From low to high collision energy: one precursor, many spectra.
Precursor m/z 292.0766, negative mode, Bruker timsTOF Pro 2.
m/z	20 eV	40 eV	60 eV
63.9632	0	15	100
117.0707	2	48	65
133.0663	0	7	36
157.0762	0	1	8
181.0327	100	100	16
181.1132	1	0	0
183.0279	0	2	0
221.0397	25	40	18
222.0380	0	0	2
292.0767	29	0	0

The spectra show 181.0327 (C9H9O2S-) as the strongest signal at low energy, with 63.9632 (O2S-) taking its place at high energy.
What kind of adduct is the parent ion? [M-H]-. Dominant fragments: 181.0327 C9H9O2S-, 117.0707 C9H9-, 63.9632 O2S-. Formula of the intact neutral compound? C13H15N3O3S. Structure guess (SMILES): c1(NS(=O)(=O)c2ccc3c(c2)CCC3)noc(CC)n1.
